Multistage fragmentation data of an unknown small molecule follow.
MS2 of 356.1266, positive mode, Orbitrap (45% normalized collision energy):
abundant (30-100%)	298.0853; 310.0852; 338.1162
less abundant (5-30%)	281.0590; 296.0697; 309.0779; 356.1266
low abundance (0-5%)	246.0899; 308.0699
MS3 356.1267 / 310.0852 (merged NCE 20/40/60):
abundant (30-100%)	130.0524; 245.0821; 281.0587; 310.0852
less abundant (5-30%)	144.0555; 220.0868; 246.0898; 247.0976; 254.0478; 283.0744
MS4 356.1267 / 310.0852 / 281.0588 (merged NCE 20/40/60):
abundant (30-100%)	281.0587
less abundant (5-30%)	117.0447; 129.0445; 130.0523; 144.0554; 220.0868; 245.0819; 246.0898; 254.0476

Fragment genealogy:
C18H19ClN5O+, minus C2H6O gives C16H13ClN5+, minus CH3N gives C15H10ClN4+
Adduct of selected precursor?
[M+H]+
Identify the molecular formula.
C18H18ClN5O
Translate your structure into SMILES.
OCCCNc1cc(-c2ccnc(Nc3cccc(Cl)c3)n2)ccn1
